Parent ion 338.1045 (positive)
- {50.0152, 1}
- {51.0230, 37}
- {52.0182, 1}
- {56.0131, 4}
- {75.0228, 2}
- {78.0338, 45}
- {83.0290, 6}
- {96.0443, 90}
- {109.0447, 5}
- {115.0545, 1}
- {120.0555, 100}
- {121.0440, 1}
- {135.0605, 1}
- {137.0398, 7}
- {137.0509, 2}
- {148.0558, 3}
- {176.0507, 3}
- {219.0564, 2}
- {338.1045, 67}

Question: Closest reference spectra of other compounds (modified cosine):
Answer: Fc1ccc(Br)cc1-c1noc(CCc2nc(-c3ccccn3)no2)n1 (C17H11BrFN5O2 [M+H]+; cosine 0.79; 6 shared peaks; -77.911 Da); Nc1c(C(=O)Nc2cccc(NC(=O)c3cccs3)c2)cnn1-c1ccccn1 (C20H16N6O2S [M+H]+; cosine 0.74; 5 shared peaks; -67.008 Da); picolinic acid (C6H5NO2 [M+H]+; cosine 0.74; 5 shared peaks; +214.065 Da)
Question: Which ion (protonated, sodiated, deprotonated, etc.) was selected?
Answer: [M+H]+
Question: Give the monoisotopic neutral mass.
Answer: 337.0975
Question: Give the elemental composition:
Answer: C17H12FN5O2
Question: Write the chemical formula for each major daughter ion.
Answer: 120.0555 C6H6N3+, 109.0447 C7H6F+, 78.0338 C5H4N+
Question: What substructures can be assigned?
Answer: benzene ring; pyridine; aryl fluoride
Question: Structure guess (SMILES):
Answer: Cc1ccc(-c2nnc(Cc3nc(-c4ccccn4)no3)o2)cc1F
Question: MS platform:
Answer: Orbitrap ID-X, MSn scans merged into one pseudo-MS2
Question: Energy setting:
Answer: stepped or merged NCE 20/40/45/60
